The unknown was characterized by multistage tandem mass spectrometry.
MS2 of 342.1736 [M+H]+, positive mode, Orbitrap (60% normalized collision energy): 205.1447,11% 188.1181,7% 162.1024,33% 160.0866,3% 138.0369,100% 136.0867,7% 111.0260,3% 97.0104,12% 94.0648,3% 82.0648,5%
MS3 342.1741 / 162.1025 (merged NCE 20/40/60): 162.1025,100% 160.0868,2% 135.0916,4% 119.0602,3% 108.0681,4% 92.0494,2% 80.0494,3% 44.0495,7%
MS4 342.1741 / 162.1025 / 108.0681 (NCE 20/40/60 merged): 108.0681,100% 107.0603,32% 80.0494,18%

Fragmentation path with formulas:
C18H24N5S+, minus C9H12N2S gives C9H12N3+, minus C3H4N gives C6H8N2+
Q: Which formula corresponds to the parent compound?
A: C18H23N5S
Q: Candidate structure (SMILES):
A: c1cc(N2CCN(Cc3nc4c(s3)CCC4)CC2)nnc1C1CC1
